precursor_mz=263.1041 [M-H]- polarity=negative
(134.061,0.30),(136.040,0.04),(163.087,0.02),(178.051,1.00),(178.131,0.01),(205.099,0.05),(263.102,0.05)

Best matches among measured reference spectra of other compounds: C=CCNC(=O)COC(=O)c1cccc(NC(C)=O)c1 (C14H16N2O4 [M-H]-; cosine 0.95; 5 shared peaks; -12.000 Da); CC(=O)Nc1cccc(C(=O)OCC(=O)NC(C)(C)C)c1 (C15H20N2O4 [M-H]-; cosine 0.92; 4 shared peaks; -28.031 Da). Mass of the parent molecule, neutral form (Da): 264.1110. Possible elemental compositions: C13H16N2O4 (+1.4 ppm), C11H18F2N2OS (+2.2 ppm), C8H17ClN6O2 (+4.6 ppm), C12H21ClO4 (-5.5 ppm), C11H13FN6O (-8.0 ppm); 17 CHNOPSFCl formulas within 10 ppm. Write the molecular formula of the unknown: C13H16N2O4. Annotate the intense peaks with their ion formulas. 205.099 C11H13N2O2-; 178.051 C9H8NO3-; 136.040 C7H6NO2-; 134.061 C8H8NO-. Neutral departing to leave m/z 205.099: C2H2O2. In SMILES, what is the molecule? CCNC(=O)COC(=O)c1cccc(NC(C)=O)c1. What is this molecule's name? (ethylcarbamoyl)methyl 3-acetamidobenzoate. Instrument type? Bruker timsTOF Pro 2. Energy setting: 20 eV. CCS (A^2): 158.9.
